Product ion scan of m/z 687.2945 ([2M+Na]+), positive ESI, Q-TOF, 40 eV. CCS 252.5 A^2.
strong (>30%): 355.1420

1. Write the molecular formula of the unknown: C21H20N2O2
2. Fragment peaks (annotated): 355.1420 C21H20N2NaO2+
